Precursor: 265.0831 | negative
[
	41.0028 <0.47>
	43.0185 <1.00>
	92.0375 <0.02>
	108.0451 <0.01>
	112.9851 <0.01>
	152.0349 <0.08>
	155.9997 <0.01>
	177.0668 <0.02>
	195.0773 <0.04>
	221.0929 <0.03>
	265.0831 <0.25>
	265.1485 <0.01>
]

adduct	[M-H]-
neutral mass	266.0903
formula	C12H14N2O5
smiles	COc1ccc(C(=O)N2CCOC(C(=O)O)C2)cn1
instrument	Orbitrap ID-X
collision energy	NCE 30%
